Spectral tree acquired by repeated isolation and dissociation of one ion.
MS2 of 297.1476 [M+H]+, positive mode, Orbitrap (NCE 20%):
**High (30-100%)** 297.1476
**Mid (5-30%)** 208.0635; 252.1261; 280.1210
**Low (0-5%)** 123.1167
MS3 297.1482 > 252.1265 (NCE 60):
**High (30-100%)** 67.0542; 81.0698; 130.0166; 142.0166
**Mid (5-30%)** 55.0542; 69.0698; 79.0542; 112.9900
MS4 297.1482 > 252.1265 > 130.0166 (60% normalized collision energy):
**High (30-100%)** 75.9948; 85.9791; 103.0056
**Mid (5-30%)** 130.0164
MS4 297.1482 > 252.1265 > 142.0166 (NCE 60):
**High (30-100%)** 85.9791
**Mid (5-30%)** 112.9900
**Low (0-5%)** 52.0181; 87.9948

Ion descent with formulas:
C14H22ClN4O+ -(CH3NO)-> C13H19ClN3+ -(C9H14)-> C4H5ClN3+
C14H22ClN4O+ -(CH3NO)-> C13H19ClN3+ -(C8H14)-> C5H5ClN3+
Elemental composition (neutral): C14H21ClN4O. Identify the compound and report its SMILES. CC(C)(CC1CCCN(c2ncncc2Cl)C1)C(N)=O. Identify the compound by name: 3-[1-(5-chloropyrimidin-4-yl)piperidin-3-yl]-2,2-dimethylpropanamide.
